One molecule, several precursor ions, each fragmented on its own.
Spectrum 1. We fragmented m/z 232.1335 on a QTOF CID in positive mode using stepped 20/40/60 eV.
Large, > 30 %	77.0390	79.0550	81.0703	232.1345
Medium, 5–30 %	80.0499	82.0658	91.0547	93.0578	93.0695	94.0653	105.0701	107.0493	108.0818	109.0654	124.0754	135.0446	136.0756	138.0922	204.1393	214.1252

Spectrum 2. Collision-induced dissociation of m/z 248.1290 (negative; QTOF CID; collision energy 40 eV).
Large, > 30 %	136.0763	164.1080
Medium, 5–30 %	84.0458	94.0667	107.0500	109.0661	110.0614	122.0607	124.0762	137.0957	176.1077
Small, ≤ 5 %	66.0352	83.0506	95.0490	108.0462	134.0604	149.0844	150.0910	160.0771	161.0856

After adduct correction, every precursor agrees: 249.1368 from 232.1335 as [M+H-H2O]+; 249.1363 from 248.1290 as [M-H]-.
Best-fit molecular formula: C14H19NO3. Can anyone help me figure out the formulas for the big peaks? from the [M-H]- precursor, 176.1077 C11H14NO-; 164.1080 C10H14NO-; 136.0763 C8H10NO-; 124.0762 C7H10NO-; 110.0614 C6H8NO-. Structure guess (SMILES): C=C1CC(C)(C(=O)NC2CC2C2CC2C(=O)O)C1.
